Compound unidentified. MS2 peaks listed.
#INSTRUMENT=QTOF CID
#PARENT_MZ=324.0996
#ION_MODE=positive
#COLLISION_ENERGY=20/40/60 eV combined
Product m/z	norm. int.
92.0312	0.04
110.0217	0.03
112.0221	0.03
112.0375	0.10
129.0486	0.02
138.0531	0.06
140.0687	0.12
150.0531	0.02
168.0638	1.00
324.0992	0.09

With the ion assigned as [M+H]+, the free molecule has mass 324.0996 - 1.0073 = 323.0923.
The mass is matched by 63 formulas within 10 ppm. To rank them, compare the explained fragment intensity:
C11H15F2N3O6 -1.8 ppm, 100%
C12H16F3N3O2S +2.4 ppm, 100%
C10H13N9O2S +3.2 ppm, 100%
Tie-break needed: C12H16F3N3O2S = C11H15F2N3O6 on fragment coverage. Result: C12H16F3N3O2S (+2.4 ppm, RDBE 5).
The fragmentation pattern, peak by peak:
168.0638 C6H9F3NO+, loss of C6H8N2OS
140.0687 C5H9F3N+, loss of C7H8N2O2S
138.0531 C5H7F3N+, loss of C7H10N2O2S
112.0375 C3H5F3N+, loss of C9H12N2O2S
92.0312 C3H4F2N+, loss of C9H13FN2O2S
Here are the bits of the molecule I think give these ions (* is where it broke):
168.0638 *C1COCCN1CC(F)(F)F
112.0375 *CN(*)CC(F)(F)F
This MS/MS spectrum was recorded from FC(F)(F)CN1CCOCC1C(=O)NC(C)c1nccs1, which has the formula C12H16F3N3O2S.
